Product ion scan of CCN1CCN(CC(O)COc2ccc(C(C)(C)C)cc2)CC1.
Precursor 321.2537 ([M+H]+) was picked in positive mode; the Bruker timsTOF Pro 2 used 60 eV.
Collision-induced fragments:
peak_list = {
    70.0657: (52, "C4H8N+"),
    72.0812: (29, "C4H10N+"),
    84.0811: (100, "C5H10N+"),
    91.0546: (28, "C7H7+"),
    97.0761: (59, "C5H9N2+"),
    98.0839: (29, "C5H10N2+"),
    105.0701: (42, "C8H9+"),
    112.0996: (30, "C6H12N2+")
}
Ion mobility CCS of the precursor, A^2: 188.2
